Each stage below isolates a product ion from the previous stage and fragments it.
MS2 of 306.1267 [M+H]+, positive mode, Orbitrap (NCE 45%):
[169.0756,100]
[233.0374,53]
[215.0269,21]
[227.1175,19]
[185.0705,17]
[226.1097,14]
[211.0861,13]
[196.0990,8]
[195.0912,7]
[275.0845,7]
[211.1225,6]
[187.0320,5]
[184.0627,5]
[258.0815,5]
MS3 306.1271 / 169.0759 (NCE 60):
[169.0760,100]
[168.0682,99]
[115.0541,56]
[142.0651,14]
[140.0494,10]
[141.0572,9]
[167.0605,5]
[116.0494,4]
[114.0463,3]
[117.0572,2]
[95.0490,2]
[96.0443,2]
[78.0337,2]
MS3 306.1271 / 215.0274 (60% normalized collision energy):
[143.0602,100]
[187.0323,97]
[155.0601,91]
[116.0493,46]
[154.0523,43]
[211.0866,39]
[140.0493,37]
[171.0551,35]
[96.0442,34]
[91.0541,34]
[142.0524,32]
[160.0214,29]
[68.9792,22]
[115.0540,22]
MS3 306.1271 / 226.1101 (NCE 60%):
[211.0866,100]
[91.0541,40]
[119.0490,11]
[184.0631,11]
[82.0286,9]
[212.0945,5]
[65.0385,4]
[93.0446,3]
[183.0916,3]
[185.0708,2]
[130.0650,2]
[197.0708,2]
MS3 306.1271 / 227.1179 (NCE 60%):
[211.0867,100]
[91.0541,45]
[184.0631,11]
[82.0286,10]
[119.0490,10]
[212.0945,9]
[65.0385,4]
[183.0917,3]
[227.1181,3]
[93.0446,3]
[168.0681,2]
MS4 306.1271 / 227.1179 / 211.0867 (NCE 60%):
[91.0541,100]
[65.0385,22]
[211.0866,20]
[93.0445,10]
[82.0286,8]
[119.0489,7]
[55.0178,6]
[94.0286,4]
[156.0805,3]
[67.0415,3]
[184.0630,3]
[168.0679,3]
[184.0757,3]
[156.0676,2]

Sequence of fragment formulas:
C15H20N3O2S+, minus C4H11NO2S gives C11H9N2+
C15H20N3O2S+, minus C4H13NO gives C11H7N2OS+
1. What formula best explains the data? C15H19N3O2S
2. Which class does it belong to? Organoheterocyclic compounds > Pyridines and derivatives > Pyridinesulfonamides
3. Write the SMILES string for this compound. CNS(=O)(=O)c1cccnc1Nc1cccc(C(C)C)c1
